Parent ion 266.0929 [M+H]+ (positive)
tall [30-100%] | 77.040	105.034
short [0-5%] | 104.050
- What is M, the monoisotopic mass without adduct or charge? 265.0851
- MolecularFormula: C15H11N3O2
- Give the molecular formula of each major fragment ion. 105.034 C7H5O+; 77.040 C6H5+
- Neutral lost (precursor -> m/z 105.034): C8H7N3O
- Structure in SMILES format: O=C(Nc1nonc1-c1ccccc1)c1ccccc1
- Instrument: Bruker timsTOF Pro 2
- CE: 40 eV
- CCS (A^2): 156.7
